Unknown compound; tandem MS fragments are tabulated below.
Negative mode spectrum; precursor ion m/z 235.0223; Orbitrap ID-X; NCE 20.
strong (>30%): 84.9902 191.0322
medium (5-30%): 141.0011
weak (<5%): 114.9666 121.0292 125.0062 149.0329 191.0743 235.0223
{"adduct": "[M-H]-", "formula": "C9H7F3O4", "rdbe": "5", "groups": "carboxylic acid; alcohol; benzene ring; trifluoromethyl", "smiles": "O(c1cccc(C(O)C(=O)O)c1)C(F)(F)F"}
